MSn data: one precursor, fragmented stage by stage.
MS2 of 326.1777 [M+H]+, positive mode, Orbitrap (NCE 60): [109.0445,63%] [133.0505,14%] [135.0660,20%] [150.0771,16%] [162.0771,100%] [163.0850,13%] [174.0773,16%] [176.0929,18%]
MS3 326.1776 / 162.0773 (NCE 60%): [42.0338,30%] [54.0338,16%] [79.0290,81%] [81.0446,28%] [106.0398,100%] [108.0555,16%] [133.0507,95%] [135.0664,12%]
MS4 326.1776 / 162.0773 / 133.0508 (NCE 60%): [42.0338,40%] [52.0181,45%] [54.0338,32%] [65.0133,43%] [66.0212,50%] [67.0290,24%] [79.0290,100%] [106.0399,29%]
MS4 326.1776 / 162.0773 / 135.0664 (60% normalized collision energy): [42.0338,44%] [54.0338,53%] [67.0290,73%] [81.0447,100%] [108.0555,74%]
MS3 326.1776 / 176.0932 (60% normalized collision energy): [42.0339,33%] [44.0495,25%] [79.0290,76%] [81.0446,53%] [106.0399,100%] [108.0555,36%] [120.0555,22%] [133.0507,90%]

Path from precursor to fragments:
C18H21FN5+, minus C11H13F gives C7H8N5+, minus CH3N gives C6H5N4+
C18H21FN5+, minus C11H13F gives C7H8N5+, minus CHN gives C6H7N4+
C18H21FN5+, minus C10H11F gives C8H10N5+
1. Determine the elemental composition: C18H20FN5
2. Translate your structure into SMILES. Cn1cnc2c(N3CCC(Cc4ccc(F)cc4)CC3)ncnc21
